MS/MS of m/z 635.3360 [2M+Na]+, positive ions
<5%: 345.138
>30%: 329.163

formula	C20H22N2O
fragments	329.163 C20H22N2NaO+
instrument	Bruker timsTOF Pro 2
collision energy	20 eV
ccs	246.3
